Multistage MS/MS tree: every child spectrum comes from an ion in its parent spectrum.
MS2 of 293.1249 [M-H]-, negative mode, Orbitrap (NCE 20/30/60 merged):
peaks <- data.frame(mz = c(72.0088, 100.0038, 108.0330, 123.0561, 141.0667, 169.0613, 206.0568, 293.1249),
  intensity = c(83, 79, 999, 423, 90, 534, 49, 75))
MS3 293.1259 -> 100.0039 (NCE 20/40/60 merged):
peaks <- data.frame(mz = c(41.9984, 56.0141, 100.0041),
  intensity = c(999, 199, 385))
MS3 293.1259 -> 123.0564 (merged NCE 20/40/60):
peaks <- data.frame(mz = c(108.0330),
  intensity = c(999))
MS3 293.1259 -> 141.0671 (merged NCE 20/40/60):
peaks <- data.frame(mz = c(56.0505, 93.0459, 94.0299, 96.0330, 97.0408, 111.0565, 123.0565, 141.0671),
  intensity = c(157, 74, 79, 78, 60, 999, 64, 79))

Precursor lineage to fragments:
C13H17N4O4- -(C7H10N2O3)-> C6H7N2O-
C13H17N4O4- -(C7H8N2O2)-> C6H9N2O2-
{"formula": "C13H18N4O4", "smiles": "COc1ccc(NC(=O)NCC(=O)N2CCOCC2)cn1"}
